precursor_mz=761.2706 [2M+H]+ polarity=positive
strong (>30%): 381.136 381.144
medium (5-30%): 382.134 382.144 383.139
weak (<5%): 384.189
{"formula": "C17H21FN4O3S", "instrument": "Bruker timsTOF Pro 2", "collision_energy": "20 eV", "ccs": "267.0"}
